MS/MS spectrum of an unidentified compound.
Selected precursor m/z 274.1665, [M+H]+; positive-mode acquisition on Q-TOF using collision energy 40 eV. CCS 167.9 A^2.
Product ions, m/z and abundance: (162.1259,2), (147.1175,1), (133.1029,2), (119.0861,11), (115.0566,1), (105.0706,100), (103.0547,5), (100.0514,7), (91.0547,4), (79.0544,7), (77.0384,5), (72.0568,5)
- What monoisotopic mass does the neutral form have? 273.1590
- How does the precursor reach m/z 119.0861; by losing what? C5H9N5O
- Are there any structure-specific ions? 77.0384 = phenyl
- Determine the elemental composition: C14H19N5O
- Proposed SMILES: Cc1cccc(C(C)(C)CNC(=O)Cn2cnnn2)c1
- Common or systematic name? N-[2-methyl-2-(3-methylphenyl)propyl]-2-(1H-1,2,3,4-tetrazol-1-yl)acetamide
